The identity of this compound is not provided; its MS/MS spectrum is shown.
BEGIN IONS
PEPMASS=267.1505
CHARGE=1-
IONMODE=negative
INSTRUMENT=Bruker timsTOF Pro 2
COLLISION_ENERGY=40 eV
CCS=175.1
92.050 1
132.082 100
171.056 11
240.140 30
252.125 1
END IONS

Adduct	[M-H]-
Formula	C17H20N2O
Groups	amide; nitrile; benzene ring
Smiles	CC(C)(C#N)c1ccc(NC(=O)C2CC=CCC2)cc1
